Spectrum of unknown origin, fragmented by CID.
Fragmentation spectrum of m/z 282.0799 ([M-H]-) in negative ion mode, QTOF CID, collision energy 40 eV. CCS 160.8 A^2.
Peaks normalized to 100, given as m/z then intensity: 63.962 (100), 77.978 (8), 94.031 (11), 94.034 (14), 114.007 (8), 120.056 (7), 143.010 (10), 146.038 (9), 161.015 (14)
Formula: C13H17NO4S
Smiles: COc1cccc(CS(=O)(=O)CC(=O)NC2CC2)c1
Name: N-cyclopropyl-2-[(3-methoxyphenyl)methanesulfonyl]acetamide
